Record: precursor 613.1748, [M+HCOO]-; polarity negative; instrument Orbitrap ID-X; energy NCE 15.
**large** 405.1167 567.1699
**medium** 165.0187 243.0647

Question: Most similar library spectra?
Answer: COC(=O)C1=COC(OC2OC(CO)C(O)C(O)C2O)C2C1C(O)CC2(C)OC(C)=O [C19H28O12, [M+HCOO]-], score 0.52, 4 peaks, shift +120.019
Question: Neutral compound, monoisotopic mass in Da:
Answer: 568.1792
Question: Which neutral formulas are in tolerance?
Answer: C19H37O17P (-0.4 ppm), C24H28N10O3S2 (-3.7 ppm), C31H28ClF3N2O3 (+4.5 ppm), C26H32O14 (-4.6 ppm); 343 CHNOPSFCl formulas within 5 ppm
Question: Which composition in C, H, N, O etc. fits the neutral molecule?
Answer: C26H32O14
Question: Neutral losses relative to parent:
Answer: CH2O2 (formic acid from the adduct) to 567.1699
Question: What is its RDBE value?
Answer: 11
Question: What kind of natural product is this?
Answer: Shikimates and Phenylpropanoids > Stilbenoids
Question: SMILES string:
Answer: OCC1OC(Oc2cc(O)cc(C=Cc3ccc(OC4OC(CO)C(O)C(O)C4O)cc3O)c2)C(O)C(O)C1O
Question: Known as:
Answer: Mulberroside A
Question: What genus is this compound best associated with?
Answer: Morus
